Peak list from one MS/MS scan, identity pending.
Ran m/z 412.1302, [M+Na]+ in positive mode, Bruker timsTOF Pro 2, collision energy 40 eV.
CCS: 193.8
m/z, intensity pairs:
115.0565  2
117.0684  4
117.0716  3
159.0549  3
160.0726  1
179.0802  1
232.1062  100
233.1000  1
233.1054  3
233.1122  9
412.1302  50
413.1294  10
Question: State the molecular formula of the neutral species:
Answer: C19H23N3O4S
Question: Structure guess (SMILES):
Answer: O=S(=O)(NCC1CCC(c2nc(C3CC3)no2)O1)C1Cc2ccccc2C1
